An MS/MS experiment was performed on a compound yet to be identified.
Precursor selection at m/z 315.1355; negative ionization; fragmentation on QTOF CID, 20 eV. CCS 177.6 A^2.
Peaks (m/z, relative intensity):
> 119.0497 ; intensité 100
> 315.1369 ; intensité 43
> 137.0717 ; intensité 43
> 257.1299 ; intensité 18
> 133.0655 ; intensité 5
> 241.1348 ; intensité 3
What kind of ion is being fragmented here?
[M-H]-
Elemental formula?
C17H20N2O4
Candidate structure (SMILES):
Cc1ccc(C(=O)NC(C)c2ccc(OCC(=O)O)cc2)n1C
